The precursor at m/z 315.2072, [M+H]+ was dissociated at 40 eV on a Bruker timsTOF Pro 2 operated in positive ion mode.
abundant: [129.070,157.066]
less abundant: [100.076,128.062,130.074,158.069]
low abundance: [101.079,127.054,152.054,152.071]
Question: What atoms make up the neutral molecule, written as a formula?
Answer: C19H26N2O2
Question: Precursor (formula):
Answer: C19H27N2O2+
Question: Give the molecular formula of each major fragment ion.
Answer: 157.066 C11H9O+, 129.070 C10H9+, 128.062 C10H8+, 100.076 C5H10NO+
Question: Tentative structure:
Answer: C(C)(C)N(C)C(=O)NCc1c(OC(C)C)ccc2ccccc12
Question: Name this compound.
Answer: 3-methyl-3-(propan-2-yl)-1-{[2-(propan-2-yloxy)naphthalen-1-yl]methyl}urea
